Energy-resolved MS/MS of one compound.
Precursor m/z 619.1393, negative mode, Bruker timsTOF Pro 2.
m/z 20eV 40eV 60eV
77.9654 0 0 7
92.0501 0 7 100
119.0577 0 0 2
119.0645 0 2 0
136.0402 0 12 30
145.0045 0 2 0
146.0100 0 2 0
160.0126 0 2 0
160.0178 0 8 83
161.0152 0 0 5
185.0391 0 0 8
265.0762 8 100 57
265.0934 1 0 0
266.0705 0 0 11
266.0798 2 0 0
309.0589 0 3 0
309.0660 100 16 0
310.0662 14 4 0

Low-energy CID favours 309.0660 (C12H13N4O4S-), whereas high-energy CID favours 92.0501 (C6H6N-).
1. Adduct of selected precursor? [2M-H]-
2. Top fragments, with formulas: 309.0660 C12H13N4O4S-, 265.0762 C11H13N4O2S-, 160.0178 C4H6N3O2S-, 136.0402 C7H6NO2-, 92.0501 C6H6N-
3. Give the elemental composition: C12H14N4O4S
4. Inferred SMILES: Cn1cnc(S(=O)(=O)NCCc2cccc(C(=O)O)n2)c1
